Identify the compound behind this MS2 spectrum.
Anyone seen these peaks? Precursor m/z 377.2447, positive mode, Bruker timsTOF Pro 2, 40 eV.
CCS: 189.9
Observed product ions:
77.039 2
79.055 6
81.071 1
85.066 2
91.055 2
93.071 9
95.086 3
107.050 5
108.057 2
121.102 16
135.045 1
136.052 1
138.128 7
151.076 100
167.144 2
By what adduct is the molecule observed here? [M+H]+. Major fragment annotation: 151.076 C9H11O2+; 138.128 C9H16N+; 121.102 C9H13+; 93.071 C7H9+; 79.055 C6H7+. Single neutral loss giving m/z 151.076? C12H22N2O2. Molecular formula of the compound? C21H32N2O4. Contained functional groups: methoxy; urea; benzene ring. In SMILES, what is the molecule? CCOC1CC(NC(=O)NCc2ccc(OC)c(OC)c2)C12CCCCC2.
